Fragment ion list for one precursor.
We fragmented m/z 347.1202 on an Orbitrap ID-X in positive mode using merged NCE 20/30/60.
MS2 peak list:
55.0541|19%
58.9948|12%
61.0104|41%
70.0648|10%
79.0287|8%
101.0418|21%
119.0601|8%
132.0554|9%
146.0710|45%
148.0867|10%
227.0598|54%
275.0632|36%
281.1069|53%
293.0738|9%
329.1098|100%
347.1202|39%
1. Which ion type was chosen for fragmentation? [M+H]+
2. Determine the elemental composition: C13H22N4O3S2
3. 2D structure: CSCC(C)(O)CNc1ccc(S(=O)(=O)NCC2CC2)nn1
